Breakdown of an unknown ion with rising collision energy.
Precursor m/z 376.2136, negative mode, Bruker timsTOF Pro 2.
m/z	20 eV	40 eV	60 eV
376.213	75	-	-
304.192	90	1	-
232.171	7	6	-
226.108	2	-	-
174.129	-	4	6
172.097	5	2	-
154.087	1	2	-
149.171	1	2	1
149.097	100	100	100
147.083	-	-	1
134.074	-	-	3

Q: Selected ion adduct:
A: [M-H]-
Q: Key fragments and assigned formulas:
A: 304.192 C18H26NO3-; 149.097 C10H13O-
Q: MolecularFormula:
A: C21H31NO5
Q: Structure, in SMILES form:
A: Cc1ccc(C(C)C)c(OC(C)C(=O)N(CCC(=O)O)C2CCOCC2)c1
